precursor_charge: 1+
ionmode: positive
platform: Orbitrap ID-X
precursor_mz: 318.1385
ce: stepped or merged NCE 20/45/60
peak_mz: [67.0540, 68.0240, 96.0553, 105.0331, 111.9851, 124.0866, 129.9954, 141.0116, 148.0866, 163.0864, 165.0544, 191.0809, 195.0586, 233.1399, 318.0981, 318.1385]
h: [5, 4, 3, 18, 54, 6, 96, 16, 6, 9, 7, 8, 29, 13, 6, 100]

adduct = [M+H]+
formula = C15H19N5OS
smiles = Cc1cnc(N(C)C2CCCN(C(=O)c3cscn3)C2)nc1
